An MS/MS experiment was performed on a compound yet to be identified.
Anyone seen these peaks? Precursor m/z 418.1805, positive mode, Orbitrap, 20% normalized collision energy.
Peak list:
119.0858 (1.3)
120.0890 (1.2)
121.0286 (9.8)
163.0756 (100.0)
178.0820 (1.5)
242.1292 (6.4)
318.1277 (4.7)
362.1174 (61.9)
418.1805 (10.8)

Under [M+H]+, neutral M equals 418.1805 - 1.0073 = 417.1732 Da.
66 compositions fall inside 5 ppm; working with C21H27N3O4S (+2.4 ppm; RDBE 10).
Fragment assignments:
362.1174 C17H20N3O4S+, loss of butene (C4H8)
318.1277 C16H20N3O2S+, loss of C5H8O2 (Boc group as isobutene + CO2)
163.0756 C10H11O2+, loss of C11H17N3O2S
121.0286 C7H5O2+, loss of C14H23N3O2S
Substructure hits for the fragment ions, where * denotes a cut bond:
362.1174 *OC(=O)N1CCc2nc(NC(=O)c3ccc(OC(C)C)cc3)sc2C1
318.1277 *N1CCc2nc(NC(=O)c3ccc(OC(C)C)cc3)sc2C1
163.0756 *C(=O)c1ccc(OC(C)C)cc1
121.0286 *Oc1ccc(C(*)=O)cc1
Which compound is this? autogramin-2, C21H27N3O4S, SMILES O(C(=O)N1CCc2nc(NC(=O)c3ccc(OC(C)C)cc3)sc2C1)C(C)(C)C.
